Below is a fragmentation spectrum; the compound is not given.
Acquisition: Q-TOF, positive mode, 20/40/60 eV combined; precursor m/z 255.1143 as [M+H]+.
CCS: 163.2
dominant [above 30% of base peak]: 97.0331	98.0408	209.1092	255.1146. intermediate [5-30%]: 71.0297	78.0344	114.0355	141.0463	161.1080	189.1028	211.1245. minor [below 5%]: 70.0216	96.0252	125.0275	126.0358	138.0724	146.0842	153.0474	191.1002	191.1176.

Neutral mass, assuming [M+H]+: 255.1143 - 1.0073 = 254.1070 Da.
Searched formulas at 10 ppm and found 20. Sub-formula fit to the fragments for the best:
C12H15FN2O3 +1.4 ppm, 99%
C10H17F3N2S +2.2 ppm, 48%
C6H16FN6O2P +5.5 ppm, 92%
C15H14N2O2 +5.9 ppm, 44%
C10H12F2N6 -8.4 ppm, 88%
Scoring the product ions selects C12H15FN2O3 (mass error +1.4 ppm, RDBE 6).
Identify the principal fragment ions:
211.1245 C11H16FN2O+, loss of carbon dioxide (CO2)
209.1092 C11H14FN2O+, loss of formic acid (or H2O + CO) (CH2O2)
153.0474 C7H6FN2O+, loss of C5H10O2
141.0463 C6H6FN2O+, loss of C6H10O2
98.0408 C5H5FN+, loss of C7H11NO3
97.0331 C5H4FN+, loss of C7H12NO3
96.0252 C5H3FN+, loss of C7H13NO3
78.0344 C5H4N+, loss of C7H12FNO3
Bond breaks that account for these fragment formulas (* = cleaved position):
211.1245 *C(NC(=O)c1ccncc1F)C(C)CC
209.1092 *C(NC(=O)c1ccncc1F)C(C)CC
153.0474 *C(*)NC(=O)c1ccncc1F
141.0463 *NC(=O)c1ccncc1F
Hit: (2S,3S)-2-[(3-fluoropyridin-4-yl)formamido]-3-methylpentanoic acid, C12H15FN2O3, CCC(C)C(NC(=O)c1ccncc1F)C(=O)O
